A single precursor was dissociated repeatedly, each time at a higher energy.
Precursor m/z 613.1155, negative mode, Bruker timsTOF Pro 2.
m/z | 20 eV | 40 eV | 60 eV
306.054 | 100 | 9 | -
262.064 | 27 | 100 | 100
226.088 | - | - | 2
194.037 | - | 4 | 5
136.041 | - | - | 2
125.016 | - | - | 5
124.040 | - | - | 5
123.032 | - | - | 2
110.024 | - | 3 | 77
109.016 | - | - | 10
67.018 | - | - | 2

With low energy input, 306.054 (C15H13ClNO4-) is the prominent product ion; with high energy input, 262.064 (C14H13ClNO2-) is.
Identify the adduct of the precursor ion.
[2M-H]-
Which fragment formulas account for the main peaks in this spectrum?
306.054 C15H13ClNO4-, 262.064 C14H13ClNO2-, 110.024 C5H4NO2-
Write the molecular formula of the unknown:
C15H14ClNO4
Proposed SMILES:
O=C(O)c1ccc(C(=O)NCCCc2ccccc2Cl)o1
Molecule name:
5-{[3-(2-chlorophenyl)propyl]carbamoyl}furan-2-carboxylic acid
